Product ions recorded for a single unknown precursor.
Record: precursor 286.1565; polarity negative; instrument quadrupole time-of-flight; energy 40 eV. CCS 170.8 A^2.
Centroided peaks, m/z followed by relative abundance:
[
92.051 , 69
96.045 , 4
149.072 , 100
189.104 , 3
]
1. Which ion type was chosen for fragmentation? [M-H]-
2. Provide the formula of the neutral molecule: C16H21N3O2
3. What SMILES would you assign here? CCC(NCC(=O)Nc1ccccc1)c1c(C)noc1C
